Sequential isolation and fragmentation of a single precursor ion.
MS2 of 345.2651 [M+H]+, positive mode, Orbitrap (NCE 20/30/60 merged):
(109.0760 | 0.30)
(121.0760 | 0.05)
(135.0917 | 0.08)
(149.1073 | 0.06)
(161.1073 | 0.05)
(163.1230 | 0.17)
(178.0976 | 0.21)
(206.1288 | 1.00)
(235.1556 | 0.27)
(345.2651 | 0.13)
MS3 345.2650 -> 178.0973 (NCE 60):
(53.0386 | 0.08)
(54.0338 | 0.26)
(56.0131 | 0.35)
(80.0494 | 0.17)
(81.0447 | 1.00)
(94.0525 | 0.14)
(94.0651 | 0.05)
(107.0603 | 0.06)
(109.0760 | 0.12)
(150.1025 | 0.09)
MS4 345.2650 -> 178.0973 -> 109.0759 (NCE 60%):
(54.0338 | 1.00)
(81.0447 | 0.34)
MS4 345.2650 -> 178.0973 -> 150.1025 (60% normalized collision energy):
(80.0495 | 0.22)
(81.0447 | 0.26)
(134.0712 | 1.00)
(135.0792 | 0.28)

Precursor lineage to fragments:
C20H33N4O+ -(C11H21N)-> C9H12N3O+ -(C3H3NO)-> C6H9N2+
C20H33N4O+ -(C11H21N)-> C9H12N3O+ -(CO)-> C8H12N3+
{"formula": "C20H32N4O", "smiles": "CCn1cc(C2CCN(C(=O)NCCC3=CCCCCC3)CC2)cn1"}
